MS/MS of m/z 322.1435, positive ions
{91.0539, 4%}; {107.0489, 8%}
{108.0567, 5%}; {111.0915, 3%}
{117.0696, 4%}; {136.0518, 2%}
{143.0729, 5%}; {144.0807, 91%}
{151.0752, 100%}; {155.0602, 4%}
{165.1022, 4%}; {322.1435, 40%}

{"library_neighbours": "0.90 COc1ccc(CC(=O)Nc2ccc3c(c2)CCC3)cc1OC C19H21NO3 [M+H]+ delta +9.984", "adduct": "[M+H]+", "formula": "C20H19NO3", "fragments": "151.0752 C9H11O2+, 144.0807 C10H10N+, 143.0729 C10H9N+, 108.0567 C7H8O+, 107.0489 C7H7O+, 91.0539 C7H7+", "smiles": "C(=O)(Cc1ccc(OC)c(OC)c1)Nc1cccc2ccccc12", "instrument": "Orbitrap ID-X", "collision_energy": "stepped or merged NCE 20/30/60"}
